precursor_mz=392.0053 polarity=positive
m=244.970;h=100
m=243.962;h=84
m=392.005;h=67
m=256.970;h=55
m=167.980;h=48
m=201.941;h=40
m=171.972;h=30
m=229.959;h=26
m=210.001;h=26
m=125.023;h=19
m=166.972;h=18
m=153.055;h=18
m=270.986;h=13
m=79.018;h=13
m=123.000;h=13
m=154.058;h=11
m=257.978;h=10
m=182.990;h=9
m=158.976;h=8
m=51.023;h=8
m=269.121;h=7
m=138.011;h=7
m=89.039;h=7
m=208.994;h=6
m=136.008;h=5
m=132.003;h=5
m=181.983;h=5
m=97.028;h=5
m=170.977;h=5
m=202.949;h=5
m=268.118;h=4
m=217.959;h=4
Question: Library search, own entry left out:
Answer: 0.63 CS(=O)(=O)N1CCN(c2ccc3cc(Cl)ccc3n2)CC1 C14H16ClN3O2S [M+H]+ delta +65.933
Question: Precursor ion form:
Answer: [M+H]+
Question: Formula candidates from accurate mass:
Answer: C14H15Cl2N3O2S2 (-0.6 ppm), C11H9F4NO8S (-1.2 ppm), C15H10ClF3NO4P (-2.0 ppm), C15H2ClF4N7 (-4.1 ppm), C16H9NO9S (-4.5 ppm); 101 CHNOPSFCl formulas within 5 ppm
Question: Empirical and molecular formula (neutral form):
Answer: C14H15Cl2N3O2S2
Question: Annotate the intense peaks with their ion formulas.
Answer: 270.986 C11H9Cl2N2S+, 256.970 C10H7Cl2N2S+, 244.970 C9H7Cl2N2S+, 229.959 C9H6Cl2NS+, 51.023 C4H3+
Question: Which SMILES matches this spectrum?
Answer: CS(=O)(=O)N1CCN(c2nc(-c3ccc(Cl)cc3Cl)cs2)CC1
Question: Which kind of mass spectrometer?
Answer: Orbitrap ID-X, MSn scans merged into one pseudo-MS2
Question: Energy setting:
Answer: NCE 20/40/45/60 merged
